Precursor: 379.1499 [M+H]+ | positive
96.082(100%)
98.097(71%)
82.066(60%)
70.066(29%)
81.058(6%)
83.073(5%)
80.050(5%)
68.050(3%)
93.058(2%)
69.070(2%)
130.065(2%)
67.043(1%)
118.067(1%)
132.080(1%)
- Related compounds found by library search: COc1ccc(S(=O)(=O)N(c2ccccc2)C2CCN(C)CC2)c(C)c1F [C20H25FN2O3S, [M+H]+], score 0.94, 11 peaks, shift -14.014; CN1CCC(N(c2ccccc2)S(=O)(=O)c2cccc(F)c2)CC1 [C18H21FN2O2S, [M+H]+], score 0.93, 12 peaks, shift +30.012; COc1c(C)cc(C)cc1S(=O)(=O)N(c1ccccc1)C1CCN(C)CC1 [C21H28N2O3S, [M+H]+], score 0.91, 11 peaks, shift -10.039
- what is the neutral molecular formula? C19H23FN2O3S
- Precursor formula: C19H24FN2O3S+
- What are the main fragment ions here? 98.097 C6H12N+; 96.082 C6H10N+; 83.073 C5H9N+; 82.066 C5H8N+; 81.058 C5H7N+; 80.050 C5H6N+; 70.066 C4H8N+
- Enter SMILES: COc1ccc(S(=O)(=O)N(c2ccccc2)C2CCN(C)CC2)cc1F
- Instrument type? Bruker timsTOF Pro 2
- CE: 60 eV
- CCS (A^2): 182.8
